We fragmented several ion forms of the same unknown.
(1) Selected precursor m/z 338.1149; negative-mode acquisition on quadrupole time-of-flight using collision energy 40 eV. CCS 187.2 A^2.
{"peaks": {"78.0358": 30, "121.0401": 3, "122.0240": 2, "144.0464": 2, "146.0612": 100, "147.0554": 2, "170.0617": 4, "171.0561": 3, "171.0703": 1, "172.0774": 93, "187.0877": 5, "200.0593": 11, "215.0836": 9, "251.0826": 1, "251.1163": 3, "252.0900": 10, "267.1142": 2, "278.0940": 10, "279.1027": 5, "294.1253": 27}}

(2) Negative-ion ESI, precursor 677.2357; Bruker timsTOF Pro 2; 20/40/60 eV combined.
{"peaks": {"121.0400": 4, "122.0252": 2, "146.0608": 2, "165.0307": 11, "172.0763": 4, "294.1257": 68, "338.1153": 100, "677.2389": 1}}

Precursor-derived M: 339.1222 from 338.1149 as [M-H]-, 339.1215 from 677.2357 as [2M-H]-.
Empirical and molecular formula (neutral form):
C18H17N3O4
Fragment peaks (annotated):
from the [M-H]- precursor, 294.1253 C17H16N3O2-; 200.0593 C11H8N2O2-; 172.0774 C11H10NO-; 146.0612 C9H8NO-; 78.0358 C5H4N-
Report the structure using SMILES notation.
CC(NC(=O)c1ccc(C(=O)O)nc1)c1ccc2c(c1)CCC(=O)N2
